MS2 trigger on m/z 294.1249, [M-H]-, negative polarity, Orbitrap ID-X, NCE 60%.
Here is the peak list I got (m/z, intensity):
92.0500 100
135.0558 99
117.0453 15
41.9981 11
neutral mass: 295.1321
formula: C17H17N3O2
fragments: 135.0558 C7H7N2O-; 117.0453 C7H5N2-; 92.0500 C6H6N-; 41.9981 CNO-
rdbe: 11
groups: amide; secondary amine; benzene ring
smiles: c1cc(NC(=O)C2Cc3ccccc3CN2)ccc1C(N)=O
